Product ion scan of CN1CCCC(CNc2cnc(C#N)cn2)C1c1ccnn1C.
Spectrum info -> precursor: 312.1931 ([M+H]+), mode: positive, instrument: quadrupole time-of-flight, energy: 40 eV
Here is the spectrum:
mass	INTENSITY
93.047	1.00
104.026	0.98
95.061	0.05
Ion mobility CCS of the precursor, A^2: 196.3
